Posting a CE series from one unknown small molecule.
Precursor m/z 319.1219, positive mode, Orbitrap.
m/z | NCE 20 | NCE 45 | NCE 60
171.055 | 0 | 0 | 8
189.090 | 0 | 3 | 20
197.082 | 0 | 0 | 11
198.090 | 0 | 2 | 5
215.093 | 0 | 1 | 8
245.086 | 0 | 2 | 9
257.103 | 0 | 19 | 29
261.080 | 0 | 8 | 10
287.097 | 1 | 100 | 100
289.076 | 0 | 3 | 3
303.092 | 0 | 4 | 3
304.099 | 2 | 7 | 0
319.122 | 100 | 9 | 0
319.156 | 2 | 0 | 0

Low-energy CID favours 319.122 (C15H19N4O2S+), whereas high-energy CID favours 287.097 (C14H15N4OS+).
State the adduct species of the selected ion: [M+H]+
Peak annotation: 287.097 C14H15N4OS+; 257.103 C13H13N4O2+; 197.082 C11H9N4+
Elemental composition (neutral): C15H18N4O2S
Inferred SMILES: COc1ccc(NC(C)=O)cc1Nc1nc(SC)ncc1C
